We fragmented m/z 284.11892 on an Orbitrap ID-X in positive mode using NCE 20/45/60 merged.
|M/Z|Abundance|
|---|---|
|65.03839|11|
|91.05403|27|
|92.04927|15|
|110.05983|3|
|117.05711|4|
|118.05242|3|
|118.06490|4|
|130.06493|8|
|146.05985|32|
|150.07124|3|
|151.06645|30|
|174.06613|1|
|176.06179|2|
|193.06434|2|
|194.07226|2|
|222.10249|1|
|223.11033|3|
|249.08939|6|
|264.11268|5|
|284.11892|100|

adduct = [M+H]+
formula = C16H14FN3O
smiles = Cc1ccccc1-n1c(CF)nc2ccc(N)cc2c1=O
name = afloqualone
